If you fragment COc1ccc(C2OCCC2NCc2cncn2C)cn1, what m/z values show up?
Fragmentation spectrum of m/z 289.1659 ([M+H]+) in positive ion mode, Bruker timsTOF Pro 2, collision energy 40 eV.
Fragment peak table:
S > 30 %: 83.061 | M 5–30 %: 122.060, 95.061 | W ≤ 5 %: 207.115
CCS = 162.2
